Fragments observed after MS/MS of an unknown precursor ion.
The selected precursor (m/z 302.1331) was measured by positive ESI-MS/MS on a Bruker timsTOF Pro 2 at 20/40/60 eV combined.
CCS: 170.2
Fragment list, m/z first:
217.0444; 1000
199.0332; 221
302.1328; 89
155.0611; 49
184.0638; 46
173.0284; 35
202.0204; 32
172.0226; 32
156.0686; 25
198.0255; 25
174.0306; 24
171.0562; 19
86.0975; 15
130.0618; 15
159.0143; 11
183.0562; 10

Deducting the [M+H]+ adduct from the precursor gives 302.1331 - 1.0073 = 301.1258 Da.
Accurate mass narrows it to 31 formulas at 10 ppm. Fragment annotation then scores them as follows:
C10H18F3N3O4 +2.9 ppm, 87%
C16H19N3OS +3.1 ppm, 95%
C8H23N5O3S2 +5.3 ppm, 93%
With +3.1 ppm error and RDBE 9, C16H19N3OS fits the fragments better than the alternatives.
Formulas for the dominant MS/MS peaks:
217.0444 C11H9N2OS+, loss of C5H11N
202.0204 C10H6N2OS+, loss of C6H14N
199.0332 C11H7N2S+, loss of C5H13NO
173.0284 C10H7NS+, loss of C6H13N2O
172.0226 C10H6NS+, loss of C6H14N2O
What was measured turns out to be CCN(C(=O)Nc1cccnc1-c1ccc(C)s1)C1CC1, i.e. C16H19N3OS.
